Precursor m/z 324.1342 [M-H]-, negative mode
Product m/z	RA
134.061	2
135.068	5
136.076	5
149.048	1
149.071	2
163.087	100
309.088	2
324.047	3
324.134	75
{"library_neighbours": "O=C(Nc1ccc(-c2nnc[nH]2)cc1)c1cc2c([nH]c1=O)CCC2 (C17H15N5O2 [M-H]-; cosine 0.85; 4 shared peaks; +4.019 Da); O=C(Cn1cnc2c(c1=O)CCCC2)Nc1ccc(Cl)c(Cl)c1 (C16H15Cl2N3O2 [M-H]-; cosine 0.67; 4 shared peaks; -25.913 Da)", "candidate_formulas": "C16H21F2N3S (-2.9 ppm), C18H19N3O3 (-3.6 ppm), C9H21FN7O3P (-3.9 ppm); 20 CHNOPSFCl formulas within 5 ppm", "formula": "C18H19N3O3", "fragments": "163.087 C9H11N2O-; 136.076 C8H10NO-; 135.068 C8H9NO-", "rdbe": "11", "smiles": "CC(=O)c1ccc(NC(=O)Cn2nc3c(cc2=O)CCCC3)cc1", "instrument": "Orbitrap ID-X", "collision_energy": "NCE 20%"}
